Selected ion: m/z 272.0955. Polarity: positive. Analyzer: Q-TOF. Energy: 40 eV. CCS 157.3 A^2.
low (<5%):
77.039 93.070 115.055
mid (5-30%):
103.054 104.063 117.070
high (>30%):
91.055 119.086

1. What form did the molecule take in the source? [M+H]+
2. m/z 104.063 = C8H8+
3. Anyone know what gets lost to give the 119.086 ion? C3H7NO4S
4. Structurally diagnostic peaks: 77.039 = phenyl
5. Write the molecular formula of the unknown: C12H17NO4S
6. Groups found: carboxylic acid; sulfonamide; benzene ring
7. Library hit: 3-(2,4,6-trimethylbenzenesulfonamido)propanoic acid
8. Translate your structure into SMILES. Cc1cc(C)c(S(=O)(=O)NCCC(=O)O)c(C)c1
